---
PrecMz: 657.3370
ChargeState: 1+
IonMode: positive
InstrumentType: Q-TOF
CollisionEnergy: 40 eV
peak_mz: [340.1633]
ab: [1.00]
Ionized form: [2M+Na]+. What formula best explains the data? C17H23N3O3. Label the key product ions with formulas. 340.1633 C17H23N3NaO3+. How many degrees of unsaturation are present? 8.
